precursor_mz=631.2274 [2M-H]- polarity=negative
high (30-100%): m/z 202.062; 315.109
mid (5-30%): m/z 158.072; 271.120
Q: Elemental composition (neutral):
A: C15H16N4O4
Q: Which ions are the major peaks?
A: 271.120 C14H15N4O2-; 158.072 C9H8N3-
Q: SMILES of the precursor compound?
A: Cc1cc(C(=O)N2CCOCC2C(=O)O)ccc1-n1cncn1
Q: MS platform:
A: Bruker timsTOF Pro 2
Q: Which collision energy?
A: 40 eV
Q: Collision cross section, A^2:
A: 239.0
